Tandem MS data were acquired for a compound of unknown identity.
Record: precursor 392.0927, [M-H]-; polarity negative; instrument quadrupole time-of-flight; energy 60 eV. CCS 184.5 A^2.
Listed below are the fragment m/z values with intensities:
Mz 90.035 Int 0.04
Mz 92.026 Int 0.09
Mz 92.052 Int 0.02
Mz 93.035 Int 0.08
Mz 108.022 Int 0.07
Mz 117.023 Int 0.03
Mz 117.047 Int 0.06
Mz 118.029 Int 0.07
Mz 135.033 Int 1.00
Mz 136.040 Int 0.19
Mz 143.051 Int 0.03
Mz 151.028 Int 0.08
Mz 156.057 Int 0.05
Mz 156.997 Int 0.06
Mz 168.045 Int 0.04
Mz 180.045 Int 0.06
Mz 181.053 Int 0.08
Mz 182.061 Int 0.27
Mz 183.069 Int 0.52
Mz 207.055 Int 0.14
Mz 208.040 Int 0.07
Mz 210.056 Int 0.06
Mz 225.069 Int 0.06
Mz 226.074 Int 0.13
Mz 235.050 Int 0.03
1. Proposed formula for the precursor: C17H18N3O6S-
2. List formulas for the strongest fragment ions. 136.040 C7H6NO2-; 135.033 C7H5NO2-; 118.029 C7H4NO-
3. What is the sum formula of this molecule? C17H19N3O6S
4. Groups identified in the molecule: amide, alcohol, methoxy, aniline nitrogen, sulfonamide, benzene ring
5. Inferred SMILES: COc1ccc(S(=O)(=O)Nc2ccccc2C(=O)NCCO)cc1C(N)=O
